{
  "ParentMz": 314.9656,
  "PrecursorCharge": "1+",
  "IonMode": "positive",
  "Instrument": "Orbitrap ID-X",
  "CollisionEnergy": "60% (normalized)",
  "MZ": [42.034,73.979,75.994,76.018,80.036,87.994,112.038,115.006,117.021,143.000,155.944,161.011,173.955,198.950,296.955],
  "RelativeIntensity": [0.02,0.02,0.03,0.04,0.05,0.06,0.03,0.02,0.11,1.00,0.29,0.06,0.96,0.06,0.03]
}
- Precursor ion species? [M+H]+
- Monoisotopic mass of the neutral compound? 313.9570
- Give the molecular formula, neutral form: C10H8BrClN4O
- Total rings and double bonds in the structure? 8
- Contained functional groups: amide; pyridine; pyrazole; aryl chloride; aryl bromide
- SMILES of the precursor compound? Cn1ncc(Cl)c1C(=O)Nc1ccc(Br)cn1
